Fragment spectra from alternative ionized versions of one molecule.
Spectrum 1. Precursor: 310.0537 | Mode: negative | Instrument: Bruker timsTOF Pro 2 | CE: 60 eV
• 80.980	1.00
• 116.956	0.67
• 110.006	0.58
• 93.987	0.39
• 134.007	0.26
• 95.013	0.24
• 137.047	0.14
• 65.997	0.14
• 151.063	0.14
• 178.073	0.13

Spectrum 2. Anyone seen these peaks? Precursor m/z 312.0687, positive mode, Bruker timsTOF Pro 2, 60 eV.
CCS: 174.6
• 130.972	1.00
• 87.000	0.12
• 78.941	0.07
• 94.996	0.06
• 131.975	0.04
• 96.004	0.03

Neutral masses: 311.0610 from 310.0537 as [M-H]-, 311.0614 from 312.0687 as [M+H]+.
FORMULA	C12H14ClN5OS
FRAGMENTS	from the [M+H]+ precursor, 130.972 C5H4ClS+; 96.004 C5H4S+; 94.996 C5H3S+
SMILES	O=C(c1c[nH]nn1)N1CCN(Cc2ccc(Cl)s2)CC1
